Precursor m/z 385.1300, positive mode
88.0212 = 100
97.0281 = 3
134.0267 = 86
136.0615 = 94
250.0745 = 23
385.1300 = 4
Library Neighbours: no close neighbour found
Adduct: [M+H]+
Candidate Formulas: C18H25Cl2F3O (-1.9 ppm), C10H16F4N10S (+2.9 ppm), C14H20N6O5S (+3.0 ppm); 70 CHNOPSFCl formulas within 5 ppm
Formula: C14H20N6O5S
Diagnostic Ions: 136.0615 = protonated adenine
Class: 5-deoxy-5-thionucleosides
Smiles: Nc1ncnc2c1ncn2C1OC(CSCCC(N)C(=O)O)C(O)C1O
Name: S-adenosylhomocysteine
Main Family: Hominidae
Instrument: Orbitrap ID-X
Collision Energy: stepped or merged NCE 15/20/60
